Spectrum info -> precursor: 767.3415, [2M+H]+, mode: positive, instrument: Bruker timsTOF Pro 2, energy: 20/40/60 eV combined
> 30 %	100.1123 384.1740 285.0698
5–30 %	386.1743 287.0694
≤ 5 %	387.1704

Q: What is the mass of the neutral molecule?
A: 383.1667
Q: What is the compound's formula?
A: C21H25N3O2S
Q: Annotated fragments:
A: 384.1740 C21H26N3O2S+, 100.1123 C6H14N+
Q: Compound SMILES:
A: CCC1CCN(C(=O)c2c(NC(=O)c3cccnc3)sc3c2CCCC3)C1
